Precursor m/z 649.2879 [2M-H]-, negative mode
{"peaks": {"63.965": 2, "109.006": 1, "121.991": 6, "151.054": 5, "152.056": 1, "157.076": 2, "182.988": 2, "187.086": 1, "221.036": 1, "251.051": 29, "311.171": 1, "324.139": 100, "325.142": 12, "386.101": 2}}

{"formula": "C15H23N3O3S", "smiles": "CC(C)N(C)S(=O)(=O)NC(CO)Cc1c[nH]c2ccccc12", "instrument": "Bruker timsTOF Pro 2", "collision_energy": "stepped 20/40/60 eV"}
